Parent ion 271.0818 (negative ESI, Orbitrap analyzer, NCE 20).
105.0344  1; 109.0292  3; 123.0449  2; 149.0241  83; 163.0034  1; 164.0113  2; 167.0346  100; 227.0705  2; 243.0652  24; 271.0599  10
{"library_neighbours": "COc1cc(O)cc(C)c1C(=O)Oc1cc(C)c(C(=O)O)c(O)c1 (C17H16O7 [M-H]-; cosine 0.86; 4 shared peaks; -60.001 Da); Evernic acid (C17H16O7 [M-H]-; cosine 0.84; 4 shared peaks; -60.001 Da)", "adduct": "[M-H]-", "formula": "C12H16O7"}
